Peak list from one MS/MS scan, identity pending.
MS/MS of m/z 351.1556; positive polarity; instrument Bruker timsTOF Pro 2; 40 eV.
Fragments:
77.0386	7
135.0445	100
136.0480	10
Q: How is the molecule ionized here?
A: [M+H]+
Q: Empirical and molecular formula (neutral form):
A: C17H22N2O6
Q: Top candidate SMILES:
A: COc1ccccc1C(=O)N1CCOC(CN(CC(=O)O)C(C)=O)C1
Q: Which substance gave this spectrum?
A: 2-(N-{[4-(2-methoxybenzoyl)morpholin-2-yl]methyl}acetamido)acetic acid
